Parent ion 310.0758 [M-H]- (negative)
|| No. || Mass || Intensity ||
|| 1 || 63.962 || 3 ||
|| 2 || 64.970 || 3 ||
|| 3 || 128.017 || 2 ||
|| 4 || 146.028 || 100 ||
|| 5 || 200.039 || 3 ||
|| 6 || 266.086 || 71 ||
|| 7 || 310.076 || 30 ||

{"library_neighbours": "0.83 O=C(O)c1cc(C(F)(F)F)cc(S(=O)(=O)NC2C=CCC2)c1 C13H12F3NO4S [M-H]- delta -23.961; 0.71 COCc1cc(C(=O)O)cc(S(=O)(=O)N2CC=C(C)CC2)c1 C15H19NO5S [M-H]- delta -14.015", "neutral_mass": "311.0827", "formula": "C14H17NO5S", "fragments": "266.086 C13H16NO3S-; 146.028 C5H8NO2S-; 63.962 O2S-", "groups": "carboxylic acid, methoxy, sulfonamide, benzene ring", "smiles": "COCc1cc(C(=O)O)cc(S(=O)(=O)NC2C=CCC2)c1", "instrument": "Bruker timsTOF Pro 2", "collision_energy": "stepped 20/40/60 eV", "ccs": "176.5"}
